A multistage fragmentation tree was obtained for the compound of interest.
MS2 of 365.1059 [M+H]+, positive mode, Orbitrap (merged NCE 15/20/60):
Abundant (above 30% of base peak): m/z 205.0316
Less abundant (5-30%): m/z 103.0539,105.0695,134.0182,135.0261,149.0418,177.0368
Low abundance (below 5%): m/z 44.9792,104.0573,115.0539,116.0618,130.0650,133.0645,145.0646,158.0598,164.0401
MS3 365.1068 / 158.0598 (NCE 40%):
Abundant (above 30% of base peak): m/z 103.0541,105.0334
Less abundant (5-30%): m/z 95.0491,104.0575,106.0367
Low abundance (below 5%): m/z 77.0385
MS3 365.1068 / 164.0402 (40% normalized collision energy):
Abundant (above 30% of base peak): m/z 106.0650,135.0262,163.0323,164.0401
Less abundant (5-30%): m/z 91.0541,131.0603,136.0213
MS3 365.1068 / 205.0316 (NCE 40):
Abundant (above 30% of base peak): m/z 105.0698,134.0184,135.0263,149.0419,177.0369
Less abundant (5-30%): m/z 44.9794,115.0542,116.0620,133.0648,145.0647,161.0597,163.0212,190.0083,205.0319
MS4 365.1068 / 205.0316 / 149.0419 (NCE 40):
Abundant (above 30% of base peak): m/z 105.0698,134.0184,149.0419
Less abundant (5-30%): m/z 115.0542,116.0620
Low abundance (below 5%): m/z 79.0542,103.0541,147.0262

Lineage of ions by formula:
C19H17N4O2S+, minus C8H8N4 gives C11H9O2S+, minus C2O2 gives C9H9S+
1. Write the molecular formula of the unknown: C19H16N4O2S
2. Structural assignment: Cc1ccc(-n2nnnc2SCc2cc(=O)oc3cc(C)ccc23)cc1
